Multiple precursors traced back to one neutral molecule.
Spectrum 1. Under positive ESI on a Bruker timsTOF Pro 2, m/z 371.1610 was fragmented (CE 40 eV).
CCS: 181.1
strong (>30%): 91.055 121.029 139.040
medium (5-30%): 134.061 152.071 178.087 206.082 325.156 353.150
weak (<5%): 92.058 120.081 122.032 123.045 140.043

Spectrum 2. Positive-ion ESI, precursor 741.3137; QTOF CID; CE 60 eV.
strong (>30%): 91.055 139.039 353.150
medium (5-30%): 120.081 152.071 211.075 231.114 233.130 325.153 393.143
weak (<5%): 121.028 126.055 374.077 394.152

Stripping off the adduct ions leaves 370.1537 from 371.1610 as [M+H]+, 370.1532 from 741.3137 as [2M+H]+.
- State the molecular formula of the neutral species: C20H22N2O5
- Which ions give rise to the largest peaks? from the [2M+H]+ precursor, 353.150 C20H21N2O4+, 233.130 C13H17N2O2+, 139.039 C7H7O3+, 120.081 C8H10N+, 91.055 C7H7+
- Elucidated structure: Cc1oc(CN(C)C(=O)C2CC(=O)N(Cc3ccccc3)C2)cc1C(=O)O
